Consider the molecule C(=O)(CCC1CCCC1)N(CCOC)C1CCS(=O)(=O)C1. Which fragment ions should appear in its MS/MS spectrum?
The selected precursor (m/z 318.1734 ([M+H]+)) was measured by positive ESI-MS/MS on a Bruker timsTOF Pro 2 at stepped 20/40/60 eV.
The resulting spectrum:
[77.039, 9](C6H5+) [79.055, 55](C6H7+) [81.070, 14](C6H9+) [91.055, 9](C7H7+) [97.102, 9](C7H13+) [107.086, 46](C8H11+) [125.096, 22](C8H13O+) [145.101, 4] [162.059, 31](C6H12NO2S+) [168.139, 10](C10H18NO+) [194.085, 100](C7H16NO3S+) [194.153, 6](C12H20NO+) [286.147, 61](C14H24NO3S+) [318.174, 4](C15H28NO4S+)
